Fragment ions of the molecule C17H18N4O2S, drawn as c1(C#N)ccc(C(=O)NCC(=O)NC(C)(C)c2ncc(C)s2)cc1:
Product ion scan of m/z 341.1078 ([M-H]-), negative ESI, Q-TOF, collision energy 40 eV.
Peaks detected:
dominant (30-100%): 98.0079 [C4H4NS-]	102.0358 [C7H4N-]
intermediate (5-30%): 64.0193 [C4H2N-]	141.0453	145.0395 [C8H5N2O-]	157.0405 [C9H5N2O-]	158.0483 [C9H6N2O-]	159.0561 [C9H7N2O-]	185.0350 [C10H5N2O2-]
minor (0-5%): 145.0452	201.0516	242.0916 [C13H12N3O2-]
Ion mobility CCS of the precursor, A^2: 185.0
